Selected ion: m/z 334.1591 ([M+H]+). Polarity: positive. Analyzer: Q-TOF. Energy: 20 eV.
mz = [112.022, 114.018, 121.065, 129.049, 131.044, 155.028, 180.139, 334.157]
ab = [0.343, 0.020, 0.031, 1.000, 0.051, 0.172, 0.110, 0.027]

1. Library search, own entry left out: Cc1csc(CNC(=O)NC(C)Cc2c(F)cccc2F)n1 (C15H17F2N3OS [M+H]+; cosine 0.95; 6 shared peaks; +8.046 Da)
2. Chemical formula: C17H23N3O2S
3. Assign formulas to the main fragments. 155.028 C6H7N2OS+, 129.049 C5H9N2S+, 112.022 C5H6NS+
4. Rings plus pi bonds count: 8
5. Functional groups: methoxy; urea; benzene ring; thiazole
6. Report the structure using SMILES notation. COc1ccc(CCC(C)NC(=O)NCc2nc(C)cs2)cc1
